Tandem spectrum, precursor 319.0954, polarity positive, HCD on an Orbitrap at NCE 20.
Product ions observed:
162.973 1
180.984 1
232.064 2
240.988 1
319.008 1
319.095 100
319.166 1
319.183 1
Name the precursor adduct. [M+H]+
Determine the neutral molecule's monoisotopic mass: 318.0884
Candidate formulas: C14H15N4O3P (-0.2 ppm), C15H15ClN4O2 (-0.7 ppm), C11H24FO3PS2 (-2.3 ppm), C12H15F5O4 (-2.9 ppm), C12H21ClF2O3S (+4.2 ppm); 38 CHNOPSFCl formulas within 5 ppm
Predicted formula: C15H15ClN4O2
Please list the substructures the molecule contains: carbamate, benzene ring, pyrrolidine, pyrimidine, aryl chloride
Give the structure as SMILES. c12cc(Cl)ccc1ncnc2N1CCC(N2CCOC2=O)C1
